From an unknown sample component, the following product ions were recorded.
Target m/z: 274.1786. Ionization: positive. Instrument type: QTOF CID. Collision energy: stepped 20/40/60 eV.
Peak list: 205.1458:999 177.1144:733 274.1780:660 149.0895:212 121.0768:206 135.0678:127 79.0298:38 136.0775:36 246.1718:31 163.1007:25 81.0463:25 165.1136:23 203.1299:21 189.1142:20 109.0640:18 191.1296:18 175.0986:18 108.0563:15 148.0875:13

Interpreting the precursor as [M+H]+ gives M = 274.1786 - 1.0073, i.e. 273.1713 Da.
Considering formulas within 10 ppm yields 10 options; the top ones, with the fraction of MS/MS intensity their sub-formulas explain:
C10H20FN7O 0.0 ppm, 56%
C13H19N7 +4.1 ppm, 89%
C17H23NO2 -5.7 ppm, 79%
C12H23N3O4 +9.0 ppm, 74%
Fragment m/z 121.0768 (C7H9N2+) is derivable from C13H19N7 only; C17H23NO2 lacks the atoms for it.
In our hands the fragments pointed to C13H19N7: +4.1 ppm, RDBE 8.
Sub-formulas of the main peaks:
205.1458 C11H17N4+, loss of C2H3N3
177.1144 C9H13N4+, loss of C4H7N3
135.0678 C6H7N4+, loss of C7H13N3
121.0768 C7H9N2+, loss of C6H11N5
79.0298 C4H3N2+, loss of C9H17N5
Putative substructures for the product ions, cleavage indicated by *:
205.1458 *CCCNc1cc(N2CCCC2)ncn1
177.1144 *CNc1cc(N2CCCC2)ncn1
79.0298 *c1cc(*)ncn1
Our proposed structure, c1cn(CCCNc2cc(N3CCCC3)ncn2)nn1, matches the formula C13H19N7.
